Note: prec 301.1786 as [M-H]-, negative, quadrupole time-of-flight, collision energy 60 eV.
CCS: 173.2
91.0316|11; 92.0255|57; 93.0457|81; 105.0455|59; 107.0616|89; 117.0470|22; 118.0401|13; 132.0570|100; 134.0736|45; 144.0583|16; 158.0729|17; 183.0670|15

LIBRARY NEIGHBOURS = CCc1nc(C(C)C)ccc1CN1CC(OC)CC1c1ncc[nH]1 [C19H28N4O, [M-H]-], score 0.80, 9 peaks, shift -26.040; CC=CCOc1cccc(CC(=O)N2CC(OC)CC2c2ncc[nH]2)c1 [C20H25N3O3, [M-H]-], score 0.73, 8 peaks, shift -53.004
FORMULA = C15H22N6O
SMILES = COC1CC(c2ncc[nH]2)N(Cc2cn(CC3CC3)nn2)C1
NAME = 1-(cyclopropylmethyl)-4-{[(4R)-2-(1H-imidazol-2-yl)-4-methoxypyrrolidin-1-yl]methyl}-1H-1,2,3-triazole
